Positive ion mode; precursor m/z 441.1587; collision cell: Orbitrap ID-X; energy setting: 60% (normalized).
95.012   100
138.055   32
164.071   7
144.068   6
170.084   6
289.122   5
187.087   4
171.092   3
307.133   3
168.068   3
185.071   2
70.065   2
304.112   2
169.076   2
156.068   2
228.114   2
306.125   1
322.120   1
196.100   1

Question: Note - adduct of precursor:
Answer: [M+H]+
Question: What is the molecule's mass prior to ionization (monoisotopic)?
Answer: 440.1518
Question: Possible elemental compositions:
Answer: C22H24N4O4S (-0.9 ppm), C15H26F5N2O5P (+3.3 ppm), C21H29Cl2F3O2 (+4.0 ppm); 123 CHNOPSFCl formulas within 5 ppm
Question: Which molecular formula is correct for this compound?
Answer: C22H24N4O4S
Question: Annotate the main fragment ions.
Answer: 171.092 C11H11N2+, 164.071 C9H10NO2+, 144.068 C9H8N2+, 138.055 C7H8NO2+, 95.012 C5H3O2+
Question: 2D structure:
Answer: O=C(c1ccco1)N1CCN(c2ccc3cc(S(=O)(=O)N4CCCC4)ccc3n2)CC1
Question: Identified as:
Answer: 2-[4-(FURAN-2-CARBONYL)PIPERAZIN-1-YL]-6-(PYRROLIDINE-1-SULFONYL)QUINOLINE
